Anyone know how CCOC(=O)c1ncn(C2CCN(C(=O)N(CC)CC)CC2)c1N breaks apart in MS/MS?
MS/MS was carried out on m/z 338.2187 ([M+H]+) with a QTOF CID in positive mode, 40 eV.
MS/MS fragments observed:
INTENSE [30-100%]: 100.0763 [C5H10NO+]. MODERATE [5-30%]: 72.0452 [C3H6NO+], 110.0607 [C6H8NO+], 183.1498 [C10H19N2O+]. FAINT [0-5%]: 110.0354 [C4H4N3O+].
CCS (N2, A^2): 183.7
